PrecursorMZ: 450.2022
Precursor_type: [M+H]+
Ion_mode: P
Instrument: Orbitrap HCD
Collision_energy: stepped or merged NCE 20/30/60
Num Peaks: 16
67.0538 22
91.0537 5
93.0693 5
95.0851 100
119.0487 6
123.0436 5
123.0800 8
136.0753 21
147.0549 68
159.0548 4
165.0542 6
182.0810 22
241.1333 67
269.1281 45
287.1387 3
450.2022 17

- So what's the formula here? C25H27N3O5
- Proposed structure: O=C(NC(Cc1ccc(O)cc1)C(=O)O)C1CCC(Cn2cnc3ccccc3c2=O)CC1
